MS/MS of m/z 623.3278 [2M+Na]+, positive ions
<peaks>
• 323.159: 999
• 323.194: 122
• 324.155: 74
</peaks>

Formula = C15H20N6O
Instrument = Bruker timsTOF Pro 2
Collision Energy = 40 eV
Ccs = 253.7
